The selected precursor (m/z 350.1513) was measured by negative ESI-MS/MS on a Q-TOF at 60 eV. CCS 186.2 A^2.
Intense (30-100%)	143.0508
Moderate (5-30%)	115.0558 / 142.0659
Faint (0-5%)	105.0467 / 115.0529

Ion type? [M-H]-
What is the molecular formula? C20H21N3O3
Any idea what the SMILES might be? COC1CC(c2ncc[nH]2)N(C(=O)COc2ccc3ccccc3c2)C1
